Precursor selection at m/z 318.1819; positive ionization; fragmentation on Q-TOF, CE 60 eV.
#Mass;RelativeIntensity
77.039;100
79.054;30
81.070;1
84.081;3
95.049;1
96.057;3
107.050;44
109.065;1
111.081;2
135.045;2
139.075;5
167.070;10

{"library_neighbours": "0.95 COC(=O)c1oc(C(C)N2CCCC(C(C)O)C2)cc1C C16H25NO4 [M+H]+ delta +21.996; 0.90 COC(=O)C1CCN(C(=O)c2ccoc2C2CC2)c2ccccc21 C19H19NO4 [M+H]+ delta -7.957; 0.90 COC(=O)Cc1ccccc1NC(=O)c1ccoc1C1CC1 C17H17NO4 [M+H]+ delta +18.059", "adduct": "[M+H]+", "formula": "C17H23N3O3", "fragments": "167.070 C9H11O3+, 139.075 C8H11O2+, 107.050 C7H7O+, 79.054 C6H7+, 77.039 C6H5+", "diagnostic_ions": "84.081 = tetrahydropyridinium (piperidine type)", "rdbe": "8", "groups": "ester, methoxy, tertiary amine, piperidine, furan, pyrazole", "smiles": "COC(=O)c1oc(C(C)N2CCC(n3cccn3)CC2)cc1C"}
